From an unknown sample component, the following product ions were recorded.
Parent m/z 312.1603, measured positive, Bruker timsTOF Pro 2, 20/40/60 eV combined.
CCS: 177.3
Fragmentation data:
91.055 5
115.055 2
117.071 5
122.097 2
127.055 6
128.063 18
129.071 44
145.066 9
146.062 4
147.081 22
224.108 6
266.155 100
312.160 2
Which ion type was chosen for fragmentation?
[M+H]+
What's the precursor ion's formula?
C19H22NO3+
What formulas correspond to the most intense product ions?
266.155 C18H20NO+; 224.108 C15H14NO+; 147.081 C10H11O+; 145.066 C10H9O+; 129.071 C10H9+; 128.063 C10H8+; 127.055 C10H7+; 91.055 C7H7+
NEUTRAL_LOSSES:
CH2O2 (formic acid (or H2O + CO)) to 266.155, C4H8O2 (C4H8O2) to 224.108
Chemical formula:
C19H21NO3
Rings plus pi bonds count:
10
Please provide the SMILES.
CC(C)c1ccccc1C(=O)Nc1cccc(C(C)C(=O)O)c1
